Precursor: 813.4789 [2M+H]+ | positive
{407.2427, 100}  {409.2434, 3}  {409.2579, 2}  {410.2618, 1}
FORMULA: C24H30N4O2
INSTRUMENT: Bruker timsTOF Pro 2
COLLISION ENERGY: 20 eV
CCS: 282.3
